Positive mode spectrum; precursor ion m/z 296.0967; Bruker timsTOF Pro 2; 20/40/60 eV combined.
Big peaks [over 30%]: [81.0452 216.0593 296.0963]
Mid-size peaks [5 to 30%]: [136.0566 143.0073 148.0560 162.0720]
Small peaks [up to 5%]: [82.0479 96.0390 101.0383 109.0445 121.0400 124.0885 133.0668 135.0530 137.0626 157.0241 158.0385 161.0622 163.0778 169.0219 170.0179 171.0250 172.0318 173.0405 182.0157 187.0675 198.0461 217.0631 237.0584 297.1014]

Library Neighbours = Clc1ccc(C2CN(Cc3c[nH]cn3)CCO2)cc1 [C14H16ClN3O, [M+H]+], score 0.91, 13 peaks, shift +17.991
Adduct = [M+H]+
Formula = C14H15ClFN3O
Fragments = 216.0593 C10H12ClFNO+; 162.0720 C10H9FN+; 148.0560 C9H7FN+; 143.0073 C7H5ClF+; 81.0452 C4H5N2+
Smiles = c1c(F)ccc(C2CN(Cc3c[nH]cn3)CCO2)c1Cl
Name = 2-(2-chloro-4-fluorophenyl)-4-[(1H-imidazol-4-yl)methyl]morpholine
